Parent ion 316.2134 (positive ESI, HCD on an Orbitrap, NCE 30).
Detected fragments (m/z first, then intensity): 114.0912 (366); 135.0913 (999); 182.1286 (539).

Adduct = [M+H]+
Formula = C17H25N5O
Precursor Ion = C17H26N5O+
Fragments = 182.1286 C9H16N3O+; 135.0913 C8H11N2+; 114.0912 C6H12NO+
Groups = alcohol, secondary amine, pyrazole
Smiles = OC1CC(Cn2cccn2)CC1NCc1cc(C2CCC2)[nH]n1
